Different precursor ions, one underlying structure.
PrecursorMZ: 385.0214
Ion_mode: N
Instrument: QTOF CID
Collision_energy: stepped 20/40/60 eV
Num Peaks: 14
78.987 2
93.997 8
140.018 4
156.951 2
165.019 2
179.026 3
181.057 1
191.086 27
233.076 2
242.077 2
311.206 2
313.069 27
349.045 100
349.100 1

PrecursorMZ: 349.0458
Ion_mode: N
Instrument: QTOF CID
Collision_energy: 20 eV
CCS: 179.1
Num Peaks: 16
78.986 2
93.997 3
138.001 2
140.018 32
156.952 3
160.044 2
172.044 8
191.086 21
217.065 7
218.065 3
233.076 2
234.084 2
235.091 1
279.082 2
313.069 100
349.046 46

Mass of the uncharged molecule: 350.0520 from 385.0214 as [M+Cl]-, 350.0531 from 349.0458 as [M-H]-.
- Formula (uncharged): C13H19ClN2O3S2
- Main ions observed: from the [M+Cl]- precursor, 349.045 C13H18ClN2O3S2-, 313.069 C13H17N2O3S2-, 191.086 C7H15N2O2S-, 140.018 C6H6NOS-, 93.997 CH4NO2S-
- Canonical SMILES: CS(=O)(=O)NC1CCCC1CNC(=O)Cc1ccc(Cl)s1
